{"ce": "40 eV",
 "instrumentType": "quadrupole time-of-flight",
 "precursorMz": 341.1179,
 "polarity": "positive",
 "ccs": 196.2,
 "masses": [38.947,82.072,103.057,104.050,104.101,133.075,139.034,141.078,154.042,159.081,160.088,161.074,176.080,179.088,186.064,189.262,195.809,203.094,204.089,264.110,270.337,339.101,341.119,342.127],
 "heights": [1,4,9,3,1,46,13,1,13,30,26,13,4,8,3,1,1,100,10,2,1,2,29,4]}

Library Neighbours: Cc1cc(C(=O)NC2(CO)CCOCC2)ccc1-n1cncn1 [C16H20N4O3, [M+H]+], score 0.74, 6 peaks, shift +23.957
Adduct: [M+H]+
Candidate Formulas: C10H21ClF4N4S (-1.6 ppm), C13H23ClFN2O3P (-3.7 ppm), C18H17ClN4O (+4.5 ppm), C13H14F6N4 (-4.8 ppm); 81 CHNOPSFCl formulas within 10 ppm
Formula: C18H17ClN4O
Groups: amide, benzene ring, aryl chloride
Smiles: Cc1cc(C(=O)NC(C)c2ccccc2Cl)ccc1-n1cncn1
